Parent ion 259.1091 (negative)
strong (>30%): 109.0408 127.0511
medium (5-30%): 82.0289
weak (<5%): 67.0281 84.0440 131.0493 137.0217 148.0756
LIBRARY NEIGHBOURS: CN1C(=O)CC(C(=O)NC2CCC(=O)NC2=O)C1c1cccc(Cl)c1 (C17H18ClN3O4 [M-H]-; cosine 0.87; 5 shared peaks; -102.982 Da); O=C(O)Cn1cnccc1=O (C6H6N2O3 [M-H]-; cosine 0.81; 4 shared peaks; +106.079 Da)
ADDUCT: [M-H]-
NEUTRAL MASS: 260.1161
FORMULA: C14H16N2O3
FRAGMENTS: 127.0511 C5H7N2O2-, 109.0408 C5H5N2O-, 82.0289 C4H4NO-, 67.0281 C3H3N2-
SMILES: O=C1CCC(NC(=O)CCc2ccccc2)C(=O)N1
INSTRUMENT: Bruker timsTOF Pro 2
COLLISION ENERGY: 40 eV
CCS: 164.9
